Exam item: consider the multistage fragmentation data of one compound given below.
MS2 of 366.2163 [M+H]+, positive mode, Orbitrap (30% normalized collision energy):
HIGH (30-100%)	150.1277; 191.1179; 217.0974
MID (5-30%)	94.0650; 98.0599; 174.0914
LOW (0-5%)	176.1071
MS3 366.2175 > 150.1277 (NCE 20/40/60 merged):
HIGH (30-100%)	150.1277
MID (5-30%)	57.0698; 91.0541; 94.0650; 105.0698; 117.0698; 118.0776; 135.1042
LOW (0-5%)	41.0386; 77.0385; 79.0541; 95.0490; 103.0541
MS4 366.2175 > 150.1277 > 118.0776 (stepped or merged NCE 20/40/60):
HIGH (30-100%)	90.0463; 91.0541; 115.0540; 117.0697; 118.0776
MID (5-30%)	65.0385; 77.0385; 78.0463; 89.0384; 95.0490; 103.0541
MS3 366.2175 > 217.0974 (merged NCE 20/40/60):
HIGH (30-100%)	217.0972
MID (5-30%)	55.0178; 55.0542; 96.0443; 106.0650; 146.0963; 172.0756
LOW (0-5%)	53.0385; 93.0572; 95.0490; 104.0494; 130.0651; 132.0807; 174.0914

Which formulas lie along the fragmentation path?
C22H28N3O2+ -(C12H12N2O2)-> C10H16N+ -(CH6N)-> C9H10+
C22H28N3O2+ -(C10H15N)-> C12H13N2O2+
formula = C22H27N3O2
smiles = CC(C)(C)c1ccc(NC(=O)NCC2CC(=O)N(c3ccccc3)C2)cc1
